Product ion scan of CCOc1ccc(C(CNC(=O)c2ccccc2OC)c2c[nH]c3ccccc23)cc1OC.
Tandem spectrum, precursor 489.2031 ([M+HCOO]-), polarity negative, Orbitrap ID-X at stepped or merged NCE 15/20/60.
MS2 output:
235.062 (600), 236.070 (305), 250.085 (562), 443.195 (999)
